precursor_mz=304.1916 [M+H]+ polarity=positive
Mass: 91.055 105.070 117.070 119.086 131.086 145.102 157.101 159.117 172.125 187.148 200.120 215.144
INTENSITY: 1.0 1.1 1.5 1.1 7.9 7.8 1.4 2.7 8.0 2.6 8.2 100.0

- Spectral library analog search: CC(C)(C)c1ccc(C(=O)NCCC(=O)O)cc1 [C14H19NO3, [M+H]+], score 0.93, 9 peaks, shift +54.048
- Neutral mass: 303.1834
- Which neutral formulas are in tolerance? C11H25N7OS (+0.6 ppm), C18H25NO3 (+2.9 ppm), C8H23F2N7O3 (+4.2 ppm), C13H25F4NO2 (+7.2 ppm); 12 CHNOPSFCl formulas within 10 ppm
- Formula: C18H25NO3
- What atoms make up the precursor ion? C18H26NO3+
- how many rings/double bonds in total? 7
- Can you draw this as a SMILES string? CC1(C)CCC(C)(C)c2cc(C(=O)NCCC(=O)O)ccc21
- Which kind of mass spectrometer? Bruker timsTOF Pro 2
- Collision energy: 40 eV
- Collision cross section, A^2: 181.4
